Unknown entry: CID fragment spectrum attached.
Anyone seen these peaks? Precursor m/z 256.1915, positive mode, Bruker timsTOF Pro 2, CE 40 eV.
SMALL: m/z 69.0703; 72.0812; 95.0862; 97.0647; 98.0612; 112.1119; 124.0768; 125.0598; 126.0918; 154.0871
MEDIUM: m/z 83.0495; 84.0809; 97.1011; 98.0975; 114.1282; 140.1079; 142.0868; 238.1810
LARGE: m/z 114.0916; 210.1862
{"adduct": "[M+H]+", "formula": "C14H25NO3", "smiles": "CC1C(C)CCCN1C(=O)CC(C)(C)CC(=O)O"}
